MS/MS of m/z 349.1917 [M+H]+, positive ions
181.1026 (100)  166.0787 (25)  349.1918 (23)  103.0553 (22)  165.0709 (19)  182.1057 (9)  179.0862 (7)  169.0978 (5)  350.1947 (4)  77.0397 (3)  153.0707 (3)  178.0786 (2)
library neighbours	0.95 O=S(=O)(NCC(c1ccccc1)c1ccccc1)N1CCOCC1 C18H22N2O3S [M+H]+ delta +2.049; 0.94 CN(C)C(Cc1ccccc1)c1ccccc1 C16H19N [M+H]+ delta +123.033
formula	C22H24N2O2
precursor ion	C22H25N2O2+
diagnostic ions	77.0397 = phenyl
rdbe	12
smiles	Cc1noc(C)c1CCC(=O)NC(C)(c1ccccc1)c1ccccc1
instrument	Bruker timsTOF Pro 2
collision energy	20/40/60 eV combined
ccs	183.4
